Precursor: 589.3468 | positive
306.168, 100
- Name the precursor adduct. [2M+Na]+
- Neutral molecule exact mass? 283.1784
- Best-fit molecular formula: C15H25NO4
- Fragment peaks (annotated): 306.168 C15H25NNaO4+
- Instrument: Bruker timsTOF Pro 2
- CE: 60 eV
- Collision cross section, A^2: 229.9
